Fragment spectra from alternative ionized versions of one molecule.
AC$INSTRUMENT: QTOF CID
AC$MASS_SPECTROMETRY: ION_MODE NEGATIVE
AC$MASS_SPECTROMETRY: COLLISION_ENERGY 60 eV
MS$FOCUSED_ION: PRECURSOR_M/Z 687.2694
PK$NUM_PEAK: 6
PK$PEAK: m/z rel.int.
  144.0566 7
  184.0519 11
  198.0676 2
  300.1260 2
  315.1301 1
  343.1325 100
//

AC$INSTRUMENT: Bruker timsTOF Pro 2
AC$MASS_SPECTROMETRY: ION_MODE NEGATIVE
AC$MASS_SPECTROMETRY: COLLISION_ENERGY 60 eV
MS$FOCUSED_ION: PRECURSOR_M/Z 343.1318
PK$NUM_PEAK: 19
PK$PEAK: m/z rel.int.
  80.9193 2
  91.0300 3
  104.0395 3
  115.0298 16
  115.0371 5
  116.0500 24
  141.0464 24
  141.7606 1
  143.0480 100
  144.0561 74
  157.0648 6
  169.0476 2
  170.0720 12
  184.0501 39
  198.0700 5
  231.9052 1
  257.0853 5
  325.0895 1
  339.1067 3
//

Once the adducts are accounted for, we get 344.1383 from 687.2694 as [2M-H]-, 344.1391 from 343.1318 as [M-H]-.
Elemental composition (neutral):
C19H16N6O
Identify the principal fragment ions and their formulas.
from the [M-H]- precursor, 198.0700 C11H8N3O-, 170.0720 C10H8N3-, 144.0561 C8H6N3-, 141.0464 C9H5N2-
2D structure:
Cn1ccnc1-c1cccc(NC(=O)c2cccc(-c3ncn[nH]3)c2)c1
